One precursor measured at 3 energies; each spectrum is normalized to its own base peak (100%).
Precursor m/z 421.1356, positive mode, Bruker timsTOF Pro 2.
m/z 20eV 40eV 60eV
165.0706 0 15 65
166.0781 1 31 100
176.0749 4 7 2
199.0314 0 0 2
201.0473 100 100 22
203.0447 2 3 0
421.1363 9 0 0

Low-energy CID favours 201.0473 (C13H10Cl+), whereas high-energy CID favours 166.0781 (C13H10+).
Note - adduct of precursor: [M+H]+
Give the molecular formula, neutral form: C21H25ClN2O3S
Any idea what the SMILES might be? CCN(CC(=O)NC(c1ccccc1)c1ccc(Cl)cc1)C1CCS(=O)(=O)C1
